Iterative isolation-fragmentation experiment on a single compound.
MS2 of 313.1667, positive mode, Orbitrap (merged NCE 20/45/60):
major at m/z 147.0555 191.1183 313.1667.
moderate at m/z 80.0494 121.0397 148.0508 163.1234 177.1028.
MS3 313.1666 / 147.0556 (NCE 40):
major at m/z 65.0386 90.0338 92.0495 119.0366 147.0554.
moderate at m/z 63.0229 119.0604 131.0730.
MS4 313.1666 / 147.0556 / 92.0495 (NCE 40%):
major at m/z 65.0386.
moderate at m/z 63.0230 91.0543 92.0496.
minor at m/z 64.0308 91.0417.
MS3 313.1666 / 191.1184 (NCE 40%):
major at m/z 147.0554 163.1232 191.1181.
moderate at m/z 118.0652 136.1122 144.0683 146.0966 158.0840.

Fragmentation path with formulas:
C17H21N4O2+, minus C9H14N2O gives C8H7N2O+, minus C2HNO gives C6H6N+
C17H21N4O2+, minus C6H6N2O gives C11H15N2O+
Adduct: [M+H]+
Formula: C17H20N4O2
Smiles: CCN(CC)c1ccc(C=NNC(=O)c2ccncc2)c(O)c1
Name: 5-(diethylammonio)-2-{(E)-[2-(pyridin-4-ylcarbonyl)hydrazinylidene]methyl}phenolate
